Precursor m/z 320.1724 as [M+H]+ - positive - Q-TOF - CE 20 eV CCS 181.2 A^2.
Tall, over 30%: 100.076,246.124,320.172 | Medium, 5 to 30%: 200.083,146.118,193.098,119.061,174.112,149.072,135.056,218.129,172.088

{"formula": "C15H21N5O3", "smiles": "c1cnc(NC(=O)c2cn(CC(OCC)OCC)nn2)cc1C"}
